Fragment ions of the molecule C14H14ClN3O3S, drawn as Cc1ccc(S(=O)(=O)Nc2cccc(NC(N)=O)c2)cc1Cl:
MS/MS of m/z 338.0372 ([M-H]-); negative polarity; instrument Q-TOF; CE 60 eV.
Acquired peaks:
low abundance, up to 5%: 79.981 133.041 141.010
less abundant, 5 to 30%: 91.031 104.050 106.054 125.016 140.027 188.978
abundant, over 30%: 107.061 203.989
Collision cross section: 175.4
